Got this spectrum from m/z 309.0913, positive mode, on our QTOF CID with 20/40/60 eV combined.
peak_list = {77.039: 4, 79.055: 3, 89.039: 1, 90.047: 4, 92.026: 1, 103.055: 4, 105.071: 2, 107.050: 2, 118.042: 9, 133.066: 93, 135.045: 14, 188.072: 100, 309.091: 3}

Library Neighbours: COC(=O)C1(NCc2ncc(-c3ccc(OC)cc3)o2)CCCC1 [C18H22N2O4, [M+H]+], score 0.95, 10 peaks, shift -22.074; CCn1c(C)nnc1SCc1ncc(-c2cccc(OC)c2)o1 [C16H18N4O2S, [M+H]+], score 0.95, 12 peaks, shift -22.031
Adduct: [M+H]+
Formula: C14H16N2O4S
Diagnostic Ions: 77.039 = phenyl
Smiles: COc1ccc(-c2cnc(CN3CCCS3(=O)=O)o2)cc1
Name: 2-{[5-(4-methoxyphenyl)-1,3-oxazol-2-yl]methyl}-1lambda6,2-thiazolidine-1,1-dione
